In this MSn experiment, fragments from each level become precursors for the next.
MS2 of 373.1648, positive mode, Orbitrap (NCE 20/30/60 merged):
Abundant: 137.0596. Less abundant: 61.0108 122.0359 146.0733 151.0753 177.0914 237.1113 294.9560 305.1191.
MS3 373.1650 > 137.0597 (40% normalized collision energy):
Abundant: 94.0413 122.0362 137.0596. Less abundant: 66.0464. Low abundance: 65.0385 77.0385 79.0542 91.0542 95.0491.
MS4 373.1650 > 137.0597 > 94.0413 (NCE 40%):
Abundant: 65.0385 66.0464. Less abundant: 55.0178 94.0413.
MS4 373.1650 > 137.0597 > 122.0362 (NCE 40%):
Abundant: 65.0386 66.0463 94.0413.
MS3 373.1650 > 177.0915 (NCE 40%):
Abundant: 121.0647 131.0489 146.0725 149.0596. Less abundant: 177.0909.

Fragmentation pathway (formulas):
C21H25O6+ -(C13H16O4)-> C8H9O2+ -(C2H3O)-> C6H6O+
C21H25O6+ -(C13H16O4)-> C8H9O2+ -(CH3)-> C7H6O2+
C21H25O6+ -(C10H12O4)-> C11H13O2+
Q: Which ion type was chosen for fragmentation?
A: [M+H]+
Q: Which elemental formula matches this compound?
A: C21H24O6
Q: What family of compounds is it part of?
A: Furanoid lignans / Tetrahydrofuran lignans
Q: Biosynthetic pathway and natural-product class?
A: Shikimates and Phenylpropanoids; Lignans; Dibenzylbutyrolactone lignans
Q: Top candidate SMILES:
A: COc1cc(CC2C(=O)OCC2Cc2ccc(OC)c(OC)c2)ccc1O
Q: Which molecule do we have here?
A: Arctigenin
Q: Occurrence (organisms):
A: Arctium lappa, Forsythia viridissima, Torreya nucifera and others
